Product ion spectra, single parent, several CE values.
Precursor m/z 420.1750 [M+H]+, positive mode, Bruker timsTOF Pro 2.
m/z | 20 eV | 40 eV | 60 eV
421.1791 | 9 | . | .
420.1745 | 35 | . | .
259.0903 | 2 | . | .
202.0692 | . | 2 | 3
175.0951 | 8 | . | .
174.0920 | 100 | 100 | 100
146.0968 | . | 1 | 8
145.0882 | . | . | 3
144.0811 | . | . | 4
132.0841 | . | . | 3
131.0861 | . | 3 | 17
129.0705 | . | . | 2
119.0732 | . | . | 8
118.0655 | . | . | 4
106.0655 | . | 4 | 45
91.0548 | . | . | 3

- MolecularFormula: C24H25N3O2S
- Structure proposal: c1(CNC(=O)Cc2csc(-c3ccc(C)cc3C)n2)ccc(N2CCCC2=O)cc1
- What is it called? 2-[2-(2,4-dimethylphenyl)-1,3-thiazol-4-yl]-N-{[4-(2-oxopyrrolidin-1-yl)phenyl]methyl}acetamide
